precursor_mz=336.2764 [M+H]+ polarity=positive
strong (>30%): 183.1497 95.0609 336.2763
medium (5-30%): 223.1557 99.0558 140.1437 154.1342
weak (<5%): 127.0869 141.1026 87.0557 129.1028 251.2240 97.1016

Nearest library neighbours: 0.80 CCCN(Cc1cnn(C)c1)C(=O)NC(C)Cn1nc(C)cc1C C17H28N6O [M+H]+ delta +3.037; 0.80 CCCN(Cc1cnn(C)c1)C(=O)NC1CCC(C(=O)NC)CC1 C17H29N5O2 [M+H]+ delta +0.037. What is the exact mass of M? 335.2685. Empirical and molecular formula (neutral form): C18H33N5O. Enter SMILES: C(CN1CC(C)CC(C)C1)NC(=O)N(CCC)Cc1cnn(C)c1. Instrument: Bruker timsTOF Pro 2. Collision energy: 20/40/60 eV combined. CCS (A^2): 186.4.
